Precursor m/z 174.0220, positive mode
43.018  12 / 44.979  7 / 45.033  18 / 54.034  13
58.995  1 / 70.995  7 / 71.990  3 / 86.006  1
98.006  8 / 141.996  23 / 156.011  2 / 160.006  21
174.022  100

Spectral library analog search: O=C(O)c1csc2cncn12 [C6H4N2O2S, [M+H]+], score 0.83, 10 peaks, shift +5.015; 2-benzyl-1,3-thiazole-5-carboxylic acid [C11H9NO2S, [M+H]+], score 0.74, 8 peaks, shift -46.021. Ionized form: [M+H]+. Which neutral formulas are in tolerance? C6H7NO3S (+0.3 ppm), C4HF2N5O (-1.1 ppm), C4H9F2NS2 (+1.6 ppm). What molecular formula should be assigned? C6H7NO3S. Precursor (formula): C6H8NO3S+. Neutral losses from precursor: CH4O (methanol) to 141.996. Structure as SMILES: COCc1nc(C(=O)O)cs1. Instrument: Orbitrap ID-X. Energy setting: stepped or merged NCE 20/45/60.
